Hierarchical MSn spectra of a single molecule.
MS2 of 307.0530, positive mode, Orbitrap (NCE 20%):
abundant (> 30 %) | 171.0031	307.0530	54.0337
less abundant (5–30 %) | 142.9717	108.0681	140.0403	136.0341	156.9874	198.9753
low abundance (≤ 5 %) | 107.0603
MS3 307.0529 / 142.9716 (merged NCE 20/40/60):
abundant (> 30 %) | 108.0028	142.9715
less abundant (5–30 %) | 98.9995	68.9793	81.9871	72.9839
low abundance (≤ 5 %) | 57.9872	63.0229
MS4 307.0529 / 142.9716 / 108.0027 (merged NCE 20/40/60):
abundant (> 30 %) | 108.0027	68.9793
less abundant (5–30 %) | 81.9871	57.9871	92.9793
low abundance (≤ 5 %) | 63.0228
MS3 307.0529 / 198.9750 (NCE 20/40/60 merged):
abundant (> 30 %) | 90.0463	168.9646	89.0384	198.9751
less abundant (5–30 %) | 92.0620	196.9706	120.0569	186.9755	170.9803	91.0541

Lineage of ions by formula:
C12H12ClN6S+, minus C6H8N6 gives C6H4ClS+, minus Cl gives C6H4S+
Adduct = [M+H]+
Formula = C12H11ClN6S
Smiles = Clc1ccc(SCCNc2ccc3nnnn3n2)cc1
